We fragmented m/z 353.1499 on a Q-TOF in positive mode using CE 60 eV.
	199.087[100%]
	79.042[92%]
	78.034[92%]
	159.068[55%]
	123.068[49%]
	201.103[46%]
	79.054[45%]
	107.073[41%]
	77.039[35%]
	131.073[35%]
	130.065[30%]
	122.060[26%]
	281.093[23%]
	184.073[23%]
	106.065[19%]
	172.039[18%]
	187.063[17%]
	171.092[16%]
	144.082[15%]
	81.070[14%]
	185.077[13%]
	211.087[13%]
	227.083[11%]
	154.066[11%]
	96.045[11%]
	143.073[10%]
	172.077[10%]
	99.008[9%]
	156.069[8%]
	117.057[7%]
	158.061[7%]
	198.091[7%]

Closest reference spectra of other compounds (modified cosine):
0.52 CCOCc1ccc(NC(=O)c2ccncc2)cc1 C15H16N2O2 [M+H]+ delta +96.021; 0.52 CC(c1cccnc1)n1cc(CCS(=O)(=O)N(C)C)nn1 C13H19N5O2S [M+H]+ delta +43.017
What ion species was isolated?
[M+H]+
Exact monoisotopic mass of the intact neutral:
352.1423
Formula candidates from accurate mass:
C20H20N2O4 (+0.9 ppm), C9H23ClF2N6O4 (-3.2 ppm), C14H22F2N2O6 (-5.6 ppm); 75 CHNOPSFCl formulas within 10 ppm
What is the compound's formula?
C20H20N2O4
Class-specific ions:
77.039 = phenyl
SMILES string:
Cc1cc(NC(=O)C2CC=CCC2C(=O)O)ccc1Oc1cccnc1
Molecule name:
6-{[3-methyl-4-(pyridin-3-yloxy)phenyl]carbamoyl}cyclohex-3-ene-1-carboxylic acid
